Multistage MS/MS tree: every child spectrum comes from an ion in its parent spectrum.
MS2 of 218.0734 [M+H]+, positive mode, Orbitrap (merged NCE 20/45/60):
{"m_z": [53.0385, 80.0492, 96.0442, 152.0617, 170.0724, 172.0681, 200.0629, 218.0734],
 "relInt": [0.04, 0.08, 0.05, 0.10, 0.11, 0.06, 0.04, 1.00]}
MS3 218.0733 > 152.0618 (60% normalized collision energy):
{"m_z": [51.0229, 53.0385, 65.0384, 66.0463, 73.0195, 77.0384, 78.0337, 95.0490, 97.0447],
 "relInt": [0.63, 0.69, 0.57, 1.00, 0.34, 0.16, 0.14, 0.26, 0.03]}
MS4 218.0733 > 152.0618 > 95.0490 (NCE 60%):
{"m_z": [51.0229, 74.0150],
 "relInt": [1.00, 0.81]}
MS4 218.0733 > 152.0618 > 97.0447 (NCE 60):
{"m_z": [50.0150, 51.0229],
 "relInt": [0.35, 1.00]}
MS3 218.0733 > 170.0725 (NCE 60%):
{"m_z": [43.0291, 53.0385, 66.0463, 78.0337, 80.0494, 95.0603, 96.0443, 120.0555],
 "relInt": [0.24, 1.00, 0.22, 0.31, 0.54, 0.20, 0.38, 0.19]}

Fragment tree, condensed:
C8H10F2N3O2+ -(CH3FO2)-> C7H7FN3+ -(CHN3)-> C6H6F+
C8H10F2N3O2+ -(CHFO)-> C7H9FN3O+
FORMULA: C8H9F2N3O2
SMILES: O=C(O)C1CCc2nnc(C(F)F)n2C1
